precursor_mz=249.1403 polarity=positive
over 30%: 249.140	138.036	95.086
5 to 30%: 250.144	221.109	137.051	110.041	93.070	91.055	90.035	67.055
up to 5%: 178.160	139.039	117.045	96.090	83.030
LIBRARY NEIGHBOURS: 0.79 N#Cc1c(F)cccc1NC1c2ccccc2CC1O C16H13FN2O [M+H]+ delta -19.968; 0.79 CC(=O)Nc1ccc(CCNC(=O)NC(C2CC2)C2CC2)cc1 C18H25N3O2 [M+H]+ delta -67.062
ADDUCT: [M+H]+
CANDIDATE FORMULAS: C16H21Cl (-0.6 ppm), C14H17FN2O (+2.1 ppm), C7H14F2N8 (+8.4 ppm); 10 CHNOPSFCl formulas within 10 ppm
FORMULA: C14H17FN2O
FRAGMENTS: 137.051 C7H6FN2+, 95.086 C7H11+, 91.055 C7H7+
SMILES: N#Cc1c(F)cccc1NC1(CCO)CCCC1
NAME: 2-fluoro-6-{[1-(2-hydroxyethyl)cyclopentyl]amino}benzonitrile
INSTRUMENT: Bruker timsTOF Pro 2
COLLISION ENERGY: 20/40/60 eV combined
